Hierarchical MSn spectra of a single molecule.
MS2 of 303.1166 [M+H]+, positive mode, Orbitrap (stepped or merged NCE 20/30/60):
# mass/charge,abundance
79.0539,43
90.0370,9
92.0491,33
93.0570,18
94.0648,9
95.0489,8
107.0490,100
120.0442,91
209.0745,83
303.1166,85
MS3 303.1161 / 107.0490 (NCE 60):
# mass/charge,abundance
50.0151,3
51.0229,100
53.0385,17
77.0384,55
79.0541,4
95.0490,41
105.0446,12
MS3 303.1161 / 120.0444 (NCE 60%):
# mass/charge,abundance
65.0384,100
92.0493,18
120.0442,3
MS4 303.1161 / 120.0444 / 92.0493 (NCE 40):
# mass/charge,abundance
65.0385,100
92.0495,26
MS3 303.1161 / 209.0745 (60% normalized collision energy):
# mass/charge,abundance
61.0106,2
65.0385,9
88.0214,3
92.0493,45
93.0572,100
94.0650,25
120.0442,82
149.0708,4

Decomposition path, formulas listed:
C16H19N2O2S+, minus C9H12N2OS gives C7H7O+
C16H19N2O2S+, minus C9H13NOS gives C7H6NO+, minus CO gives C6H6N+
C16H19N2O2S+, minus C6H6O gives C10H13N2OS+
Formula: C16H18N2O2S
Smiles: O=C(Cc1cccnc1)N1CCSC(c2ccco2)CC1
